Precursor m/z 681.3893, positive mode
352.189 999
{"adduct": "[2M+Na]+", "formula": "C20H27NO3", "fragments": "352.189 C20H27NNaO3+", "instrument": "Bruker timsTOF Pro 2", "collision_energy": "60 eV", "ccs": "275.4"}
